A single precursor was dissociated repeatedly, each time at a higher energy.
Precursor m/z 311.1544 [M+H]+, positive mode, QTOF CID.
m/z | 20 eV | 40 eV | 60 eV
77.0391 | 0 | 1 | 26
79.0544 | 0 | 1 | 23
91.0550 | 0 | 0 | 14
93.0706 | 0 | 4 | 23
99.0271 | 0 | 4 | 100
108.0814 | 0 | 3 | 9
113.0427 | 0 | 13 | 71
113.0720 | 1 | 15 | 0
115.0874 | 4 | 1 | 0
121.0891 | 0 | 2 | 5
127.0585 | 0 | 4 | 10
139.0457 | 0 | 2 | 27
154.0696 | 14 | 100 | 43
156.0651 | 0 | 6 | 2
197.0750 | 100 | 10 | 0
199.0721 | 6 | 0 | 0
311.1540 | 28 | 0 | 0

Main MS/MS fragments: 197.0750 C9H13N2OS+; 154.0696 C8H12NS+; 139.0457 C7H9NS+; 113.0720 C5H9N2O+. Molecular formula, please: C14H22N4O2S. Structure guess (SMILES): c1sc(CNC(=O)N2CC(=O)NC(C)C2)nc1C(C)(C)C. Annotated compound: N-[(4-tert-butyl-1,3-thiazol-2-yl)methyl]-3-methyl-5-oxopiperazine-1-carboxamide.
